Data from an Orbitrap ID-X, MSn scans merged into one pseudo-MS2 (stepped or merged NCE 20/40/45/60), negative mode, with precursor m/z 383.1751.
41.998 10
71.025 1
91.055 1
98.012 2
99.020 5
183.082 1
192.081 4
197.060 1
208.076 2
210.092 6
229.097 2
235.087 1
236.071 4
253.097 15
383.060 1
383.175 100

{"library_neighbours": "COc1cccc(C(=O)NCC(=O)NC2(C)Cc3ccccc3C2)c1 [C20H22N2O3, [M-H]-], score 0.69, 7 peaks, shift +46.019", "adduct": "[M-H]-", "formula": "C25H24N2O2", "precursor_ion": "C25H23N2O2-", "fragments": "253.097 C15H13N2O2-, 236.071 C15H10NO2-, 210.092 C14H12NO-, 192.081 C14H10N-, 99.020 C3H3N2O2-, 41.998 CNO-", "smiles": "O=C(CNC(=O)c1ccc(-c2ccccc2)cc1)NC1CCCc2ccccc21"}
